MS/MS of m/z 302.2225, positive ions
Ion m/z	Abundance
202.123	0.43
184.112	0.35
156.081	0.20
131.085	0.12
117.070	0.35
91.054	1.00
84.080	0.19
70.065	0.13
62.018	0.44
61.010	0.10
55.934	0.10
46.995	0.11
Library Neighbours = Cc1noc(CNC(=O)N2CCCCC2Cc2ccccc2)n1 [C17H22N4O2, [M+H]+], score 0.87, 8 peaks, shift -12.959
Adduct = [M+H]+
Formula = C18H27N3O
Fragments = 202.123 C13H16NO+; 117.070 C9H9+; 91.054 C7H7+
Diagnostic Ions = 91.054 = benzyl/tropylium
Smiles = CN1CCN(C(=O)N2CCCCC(c3ccccc3)C2)CC1
Instrument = Orbitrap ID-X
Collision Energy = NCE 60%
